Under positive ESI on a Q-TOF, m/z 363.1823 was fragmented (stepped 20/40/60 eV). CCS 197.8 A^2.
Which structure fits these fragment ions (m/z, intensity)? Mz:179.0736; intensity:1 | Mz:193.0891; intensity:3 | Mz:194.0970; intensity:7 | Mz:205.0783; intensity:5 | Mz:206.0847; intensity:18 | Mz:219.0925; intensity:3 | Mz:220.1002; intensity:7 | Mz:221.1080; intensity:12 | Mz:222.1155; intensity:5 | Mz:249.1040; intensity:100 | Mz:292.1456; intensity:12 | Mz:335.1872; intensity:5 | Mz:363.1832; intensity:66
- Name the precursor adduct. [M+H]+
- Looking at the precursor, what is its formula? C21H23N4O2+
- Determine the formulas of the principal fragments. 292.1456 C18H18N3O+, 249.1040 C16H13N2O+, 221.1080 C15H13N2+, 220.1002 C15H12N2+, 206.0847 C14H10N2+
- Product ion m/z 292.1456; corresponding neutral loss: C3H5NO
- Give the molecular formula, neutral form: C21H22N4O2
- Unsaturation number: 13
- Which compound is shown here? 4-[1-(2,5-dimethylphenyl)-1H-1,3-benzodiazole-5-carbonyl]-3-methylpiperazin-2-one
- Which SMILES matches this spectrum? Cc1ccc(C)c(-n2cnc3cc(C(=O)N4CCNC(=O)C4C)ccc32)c1
